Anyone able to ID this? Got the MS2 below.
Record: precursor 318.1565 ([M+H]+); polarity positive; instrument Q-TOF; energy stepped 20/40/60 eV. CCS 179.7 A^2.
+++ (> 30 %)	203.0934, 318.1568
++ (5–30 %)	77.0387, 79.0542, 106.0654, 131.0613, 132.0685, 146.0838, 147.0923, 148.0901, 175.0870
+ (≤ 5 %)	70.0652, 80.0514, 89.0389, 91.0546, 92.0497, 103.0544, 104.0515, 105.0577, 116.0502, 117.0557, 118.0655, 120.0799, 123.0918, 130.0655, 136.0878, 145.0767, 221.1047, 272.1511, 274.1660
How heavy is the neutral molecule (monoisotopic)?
317.1488
Empirical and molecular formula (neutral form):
C15H19N5O3
Unsaturation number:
9
Suggested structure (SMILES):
Cc1nn(C)c(C)c1-c1cc(C(=O)N2CCCC2C(=O)O)[nH]n1
